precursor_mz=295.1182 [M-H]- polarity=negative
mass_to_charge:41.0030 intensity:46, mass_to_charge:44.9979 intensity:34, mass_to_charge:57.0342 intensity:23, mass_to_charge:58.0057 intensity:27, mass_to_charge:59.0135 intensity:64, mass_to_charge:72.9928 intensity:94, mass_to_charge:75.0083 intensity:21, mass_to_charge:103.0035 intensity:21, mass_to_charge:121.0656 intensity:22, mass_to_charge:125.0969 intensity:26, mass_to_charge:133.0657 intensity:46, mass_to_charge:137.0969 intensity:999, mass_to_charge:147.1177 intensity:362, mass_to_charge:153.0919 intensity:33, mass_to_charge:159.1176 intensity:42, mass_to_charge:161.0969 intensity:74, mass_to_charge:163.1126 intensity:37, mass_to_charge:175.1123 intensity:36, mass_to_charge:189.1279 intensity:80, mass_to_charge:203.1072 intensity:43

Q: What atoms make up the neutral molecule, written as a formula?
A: C15H20O6
Q: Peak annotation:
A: 189.1279 C13H17O-; 161.0969 C11H13O-; 147.1177 C11H15-; 137.0969 C9H13O-; 133.0657 C9H9O-; 72.9928 C2HO3-; 59.0135 C2H3O2-; 41.0030 C2HO-
Q: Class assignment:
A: Prenol lipids / Terpene lactones
Q: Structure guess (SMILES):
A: CC1(C)CC2C=C(C(=O)O)C3COC(=O)C(O)(CO)C23C1
Q: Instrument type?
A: Orbitrap ID-X
Q: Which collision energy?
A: NCE 60%
